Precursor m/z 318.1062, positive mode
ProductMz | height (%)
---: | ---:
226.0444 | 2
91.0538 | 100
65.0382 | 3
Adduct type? [M+H]+. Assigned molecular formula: C19H15N3S. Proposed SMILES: c1ccc(CNc2nnc(-c3cccs3)c3ccccc23)cc1. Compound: N-benzyl-4-thiophen-2-ylphthalazin-1-amine. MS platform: Orbitrap ID-X. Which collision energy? NCE 60%.
